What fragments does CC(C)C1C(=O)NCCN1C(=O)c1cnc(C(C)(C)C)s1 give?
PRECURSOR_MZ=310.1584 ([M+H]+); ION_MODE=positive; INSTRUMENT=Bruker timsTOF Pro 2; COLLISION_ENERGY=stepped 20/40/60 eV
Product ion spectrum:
```
mz=140.0536 int=7
mz=141.0615 int=13
mz=155.0288 int=5
mz=168.0484 int=11
mz=196.0669 int=4
mz=211.0904 int=40
mz=282.1640 int=16
mz=310.1589 int=100
```
Ion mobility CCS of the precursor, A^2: 176.5
